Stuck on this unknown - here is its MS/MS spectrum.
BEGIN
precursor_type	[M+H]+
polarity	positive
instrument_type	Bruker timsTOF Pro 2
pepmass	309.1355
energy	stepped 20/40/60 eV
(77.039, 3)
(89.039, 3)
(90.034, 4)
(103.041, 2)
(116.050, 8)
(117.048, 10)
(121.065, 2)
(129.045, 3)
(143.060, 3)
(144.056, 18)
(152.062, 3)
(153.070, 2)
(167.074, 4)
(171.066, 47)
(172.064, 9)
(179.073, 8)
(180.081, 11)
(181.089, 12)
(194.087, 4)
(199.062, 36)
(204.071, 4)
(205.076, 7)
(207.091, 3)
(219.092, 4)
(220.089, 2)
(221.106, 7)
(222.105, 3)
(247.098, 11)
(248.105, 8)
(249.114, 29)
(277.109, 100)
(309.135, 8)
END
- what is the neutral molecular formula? C17H16N4O2
- Structure, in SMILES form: COC(C(=O)Nc1cccc(-c2nnc[nH]2)c1)c1ccccc1
